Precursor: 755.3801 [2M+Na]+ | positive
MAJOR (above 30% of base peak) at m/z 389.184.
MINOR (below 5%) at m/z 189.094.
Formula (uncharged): C22H26N2O3. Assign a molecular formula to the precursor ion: C44H52N4NaO6+. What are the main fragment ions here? 389.184 C22H26N2NaO3+. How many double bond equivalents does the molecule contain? 11. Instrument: Bruker timsTOF Pro 2. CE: 40 eV. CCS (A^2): 271.4.
